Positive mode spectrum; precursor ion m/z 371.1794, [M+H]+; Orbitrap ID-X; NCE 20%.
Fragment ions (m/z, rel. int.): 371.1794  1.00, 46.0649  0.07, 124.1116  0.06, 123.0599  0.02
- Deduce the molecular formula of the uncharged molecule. C18H27FN2O3S
- Structure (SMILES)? c1(F)ccc(CCS(=O)(=O)N2CCOC3CC(N(C)C)CCC32)cc1
